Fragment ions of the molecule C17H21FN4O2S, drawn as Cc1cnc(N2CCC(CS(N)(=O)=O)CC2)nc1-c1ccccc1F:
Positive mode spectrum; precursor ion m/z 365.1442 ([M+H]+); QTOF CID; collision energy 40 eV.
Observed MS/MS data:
strong (>30%): 216.093 230.109 284.156 365.145
medium (5-30%): 202.086 203.096 204.095 228.093 242.109 244.124 255.118 256.124 270.140 282.140
weak (<5%): 98.097 187.067 188.074 189.082 215.098 229.104
Collision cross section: 185.9
